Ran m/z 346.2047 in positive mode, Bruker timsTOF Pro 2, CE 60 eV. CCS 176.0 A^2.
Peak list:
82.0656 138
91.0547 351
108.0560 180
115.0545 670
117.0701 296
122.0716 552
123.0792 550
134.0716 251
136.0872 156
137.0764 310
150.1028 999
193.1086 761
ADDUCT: [M+H]+
FORMULA: C18H24FN5O
PRECURSOR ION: C18H25FN5O+
SMILES: Cc1ccc(C(C)NC(=O)N2CCC(c3nncn3C)CC2)cc1F
